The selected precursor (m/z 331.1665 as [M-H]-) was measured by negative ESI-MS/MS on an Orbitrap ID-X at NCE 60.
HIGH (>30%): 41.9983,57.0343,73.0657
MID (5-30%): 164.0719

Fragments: 164.0719 C9H10NO2-, 73.0657 C4H9O-, 57.0343 C3H5O-, 41.9983 CNO-
Formula: C18H24N2O4
Groups: carboxylic acid; tertiary amine; carbamate; benzene ring; piperazine; pyrrolidine
Smiles: CC(C)(C)OC(=O)N1CC2CC1C(C(=O)O)N2Cc1ccccc1
